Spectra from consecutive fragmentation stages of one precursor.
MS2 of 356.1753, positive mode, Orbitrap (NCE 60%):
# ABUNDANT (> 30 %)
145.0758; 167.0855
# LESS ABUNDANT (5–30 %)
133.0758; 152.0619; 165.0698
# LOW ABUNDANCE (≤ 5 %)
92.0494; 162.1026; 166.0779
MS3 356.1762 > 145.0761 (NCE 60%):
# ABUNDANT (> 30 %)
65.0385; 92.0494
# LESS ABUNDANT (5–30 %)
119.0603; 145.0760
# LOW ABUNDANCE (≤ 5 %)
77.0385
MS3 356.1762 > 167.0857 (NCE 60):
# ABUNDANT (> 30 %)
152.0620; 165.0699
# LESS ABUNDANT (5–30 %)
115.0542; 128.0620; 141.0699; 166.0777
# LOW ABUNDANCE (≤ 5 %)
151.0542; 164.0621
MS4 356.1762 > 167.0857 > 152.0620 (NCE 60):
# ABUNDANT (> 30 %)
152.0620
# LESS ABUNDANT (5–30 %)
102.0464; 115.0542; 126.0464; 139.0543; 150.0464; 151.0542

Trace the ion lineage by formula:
C23H22N3O+ -(C14H13NO)-> C9H9N2+
C23H22N3O+ -(C10H11N3O)-> C13H11+ -(CH3)-> C12H8+
ADDUCT	[M+H]+
FORMULA	C23H21N3O
SMILES	O=C(NCCc1nc2ccccc2[nH]1)C(c1ccccc1)c1ccccc1
